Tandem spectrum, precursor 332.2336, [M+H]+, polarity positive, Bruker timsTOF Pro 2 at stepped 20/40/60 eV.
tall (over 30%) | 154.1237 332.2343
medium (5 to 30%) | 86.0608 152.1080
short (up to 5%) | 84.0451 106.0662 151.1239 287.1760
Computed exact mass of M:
331.2260
For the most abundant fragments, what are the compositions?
154.1237 C9H16NO+; 152.1080 C9H14NO+; 86.0608 C4H8NO+
Anyone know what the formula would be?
C19H29N3O2
Which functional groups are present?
amide; tertiary amine; benzene ring; morpholine
Putative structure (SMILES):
CN(C)Cc1cccc(NC(=O)C2COCCN2CC2CCC2)c1
